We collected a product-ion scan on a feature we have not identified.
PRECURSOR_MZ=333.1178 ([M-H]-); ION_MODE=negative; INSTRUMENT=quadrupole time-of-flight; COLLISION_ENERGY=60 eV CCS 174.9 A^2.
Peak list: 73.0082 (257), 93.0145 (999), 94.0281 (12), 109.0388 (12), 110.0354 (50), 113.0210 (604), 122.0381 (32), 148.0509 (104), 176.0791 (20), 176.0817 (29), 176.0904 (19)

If [M-H]- is correct, the neutral compound is 333.1178 + 1.0073 = 334.1251 Da.
Mass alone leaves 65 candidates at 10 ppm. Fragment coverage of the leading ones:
C13H17F3N4O3 -0.6 ppm, 99%
C9H16F2N10S +0.8 ppm, 100%
C16H16F2N4O2 +2.8 ppm, 99%
C16H19FN4OS -3.8 ppm, 100%
C11H17ClF2N8 +5.4 ppm, 99%
Fragment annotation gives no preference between C16H16F2N4O2 and C9H16F2N10S; C16H16F2N4O2 is the formula (+2.8 ppm, RDBE 10).
Top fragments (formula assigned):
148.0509 C7H6N3O-, loss of C9H9F2NO
113.0210 C6H3F2-, loss of C10H12N4O2
110.0354 C4H4N3O-, loss of C12H11F2NO
93.0145 C6H2F-, loss of C10H13FN4O2
73.0082 C6H-, loss of C10H14F2N4O2
Fragment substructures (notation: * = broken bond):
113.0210 *c1cccc(F)c1F
110.0354 *N(*)c1ncc[nH]c1=O
Spectrum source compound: O=C(NC1CCCN(c2ncc[nH]c2=O)C1)c1cccc(F)c1F, C16H16F2N4O2.
